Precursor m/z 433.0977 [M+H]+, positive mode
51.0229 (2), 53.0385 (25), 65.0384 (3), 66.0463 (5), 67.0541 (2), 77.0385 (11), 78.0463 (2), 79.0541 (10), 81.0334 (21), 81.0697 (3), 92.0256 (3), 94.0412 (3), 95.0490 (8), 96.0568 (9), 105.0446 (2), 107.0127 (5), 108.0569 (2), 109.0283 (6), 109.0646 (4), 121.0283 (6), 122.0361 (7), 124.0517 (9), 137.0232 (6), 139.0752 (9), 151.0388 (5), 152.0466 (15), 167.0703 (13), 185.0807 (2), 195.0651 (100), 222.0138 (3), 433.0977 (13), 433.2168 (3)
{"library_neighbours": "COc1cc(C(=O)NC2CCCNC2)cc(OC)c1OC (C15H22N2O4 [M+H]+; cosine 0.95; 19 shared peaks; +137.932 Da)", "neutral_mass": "432.0911", "formula": "C21H21ClN2O4S", "precursor_ion": "C21H22ClN2O4S+", "fragments": "195.0651 C10H11O4+, 167.0703 C9H11O3+, 77.0385 C6H5+", "smiles": "COc1cc(C(=O)NCCc2csc(-c3ccc(Cl)cc3)n2)cc(OC)c1OC", "instrument": "Orbitrap ID-X, MSn scans merged into one pseudo-MS2", "collision_energy": "stepped or merged NCE 20/30/40/60"}
